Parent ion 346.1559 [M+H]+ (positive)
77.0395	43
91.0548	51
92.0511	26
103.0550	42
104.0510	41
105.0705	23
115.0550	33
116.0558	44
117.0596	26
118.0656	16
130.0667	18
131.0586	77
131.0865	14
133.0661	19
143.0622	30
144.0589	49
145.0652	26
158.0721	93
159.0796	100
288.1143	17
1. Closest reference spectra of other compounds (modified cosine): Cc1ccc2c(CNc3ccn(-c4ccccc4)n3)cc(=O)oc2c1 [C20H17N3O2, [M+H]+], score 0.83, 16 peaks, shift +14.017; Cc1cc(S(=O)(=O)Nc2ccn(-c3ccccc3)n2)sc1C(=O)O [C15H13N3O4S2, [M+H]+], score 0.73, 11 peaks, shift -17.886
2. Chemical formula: C21H19N3O2
3. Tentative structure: CCc1ccc2c(CNc3ccn(-c4ccccc4)n3)cc(=O)oc2c1
4. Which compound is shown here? 7-ethyl-4-{[(1-phenyl-1H-pyrazol-3-yl)amino]methyl}-2H-chromen-2-one
5. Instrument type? Bruker timsTOF Pro 2
6. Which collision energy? 60 eV
7. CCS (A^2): 184.2
